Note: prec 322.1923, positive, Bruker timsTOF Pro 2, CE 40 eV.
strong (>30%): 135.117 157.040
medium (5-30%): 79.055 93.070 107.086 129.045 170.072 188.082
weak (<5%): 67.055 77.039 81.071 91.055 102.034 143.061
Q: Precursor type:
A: [M+H]+
Q: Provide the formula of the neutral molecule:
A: C20H23N3O
Q: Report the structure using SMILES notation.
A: CN(C(=O)c1cccc2nccnc12)C1C2CC3CC(C2)CC1C3
Q: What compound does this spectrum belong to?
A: N-(adamantan-2-yl)-N-methylquinoxaline-5-carboxamide
